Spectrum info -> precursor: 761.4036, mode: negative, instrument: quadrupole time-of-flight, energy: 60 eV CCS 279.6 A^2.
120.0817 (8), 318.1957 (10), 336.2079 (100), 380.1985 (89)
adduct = [2M-H]-
neutral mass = 381.2052
formula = C22H27N3O3
fragments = 380.1985 C22H26N3O3-; 336.2079 C21H26N3O-; 318.1957 C21H24N3-
smiles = Cc1cccc(C)c1NC(=O)CN1CCN(Cc2cccc(C(=O)O)c2)CC1
